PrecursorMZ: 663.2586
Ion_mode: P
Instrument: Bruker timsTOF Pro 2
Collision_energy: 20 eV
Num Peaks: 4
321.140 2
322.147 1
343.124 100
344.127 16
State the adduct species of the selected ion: [2M+Na]+
What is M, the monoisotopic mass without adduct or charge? 320.1336
Formula: C17H18F2N2O2
Unsaturation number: 9
